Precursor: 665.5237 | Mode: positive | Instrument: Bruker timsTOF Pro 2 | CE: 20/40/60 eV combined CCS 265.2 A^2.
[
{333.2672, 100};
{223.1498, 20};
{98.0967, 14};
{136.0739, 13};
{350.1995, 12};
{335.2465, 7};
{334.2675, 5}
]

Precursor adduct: [2M+H]+. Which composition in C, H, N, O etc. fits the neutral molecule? C19H32N4O. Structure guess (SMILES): CC(C)c1[nH]ccc1C(=O)N1CCN(C2CCN(C)CC2)C(C)C1.
